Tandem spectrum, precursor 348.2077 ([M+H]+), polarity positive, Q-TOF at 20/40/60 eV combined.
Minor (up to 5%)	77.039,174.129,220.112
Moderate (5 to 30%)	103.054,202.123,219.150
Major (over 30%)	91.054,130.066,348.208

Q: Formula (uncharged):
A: C22H25N3O
Q: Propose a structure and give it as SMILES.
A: O=C(NCc1cc2ccccc2[nH]1)C1CCN(Cc2ccccc2)CC1
